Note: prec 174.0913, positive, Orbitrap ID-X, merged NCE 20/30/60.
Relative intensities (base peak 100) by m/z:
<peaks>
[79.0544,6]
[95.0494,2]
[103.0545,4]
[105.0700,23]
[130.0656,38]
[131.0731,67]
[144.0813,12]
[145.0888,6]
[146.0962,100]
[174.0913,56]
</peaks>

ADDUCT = [M+H]+
FORMULA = C11H11NO
SMILES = Cc1cccc2c(C=O)cn(C)c12
NAME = 1,7-dimethyl-1H-indole-3-carbaldehyde
REPORTED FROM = Lyngbya majuscula
